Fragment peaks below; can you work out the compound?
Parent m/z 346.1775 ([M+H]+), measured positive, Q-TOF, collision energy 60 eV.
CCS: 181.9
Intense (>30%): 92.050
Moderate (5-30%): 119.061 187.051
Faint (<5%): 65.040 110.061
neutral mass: 345.1689
precursor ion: C18H24N3O4+
fragments: 187.051 C10H7N2O2+, 119.061 C7H7N2+, 92.050 C6H6N+
formula: C18H23N3O4
rdbe: 9
groups: amide, methoxy, pyridine, morpholine, pyrimidine
smiles: COCC1CN(C(=O)c2cnc3cc(C)ccn3c2=O)CC(C)(C)O1
name: 3-[6-(methoxymethyl)-2,2-dimethylmorpholine-4-carbonyl]-8-methyl-4H-pyrido[1,2-a]pyrimidin-4-one
